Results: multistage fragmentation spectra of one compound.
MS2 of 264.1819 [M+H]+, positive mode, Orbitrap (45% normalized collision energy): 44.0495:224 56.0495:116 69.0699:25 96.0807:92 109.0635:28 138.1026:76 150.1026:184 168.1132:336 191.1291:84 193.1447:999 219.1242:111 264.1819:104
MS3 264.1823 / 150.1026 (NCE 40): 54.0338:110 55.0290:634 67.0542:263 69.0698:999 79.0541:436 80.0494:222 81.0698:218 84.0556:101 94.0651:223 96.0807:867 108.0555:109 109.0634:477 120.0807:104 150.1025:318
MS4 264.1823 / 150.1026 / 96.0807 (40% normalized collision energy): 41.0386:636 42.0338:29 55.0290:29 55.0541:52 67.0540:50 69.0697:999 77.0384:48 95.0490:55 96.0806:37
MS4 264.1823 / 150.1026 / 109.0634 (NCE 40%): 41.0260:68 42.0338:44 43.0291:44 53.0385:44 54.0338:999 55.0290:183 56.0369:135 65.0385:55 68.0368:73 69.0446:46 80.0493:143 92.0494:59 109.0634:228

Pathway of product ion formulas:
C13H22N5O+, minus C5H10N2O gives C8H12N3+, minus C2H2N2 gives C6H10N+
C13H22N5O+, minus C5H10N2O gives C8H12N3+, minus C3H5 gives C5H7N3+
1. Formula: C13H21N5O
2. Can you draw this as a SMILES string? CCNC(=O)N1CCn2c(nnc2C2CCCC2)C1
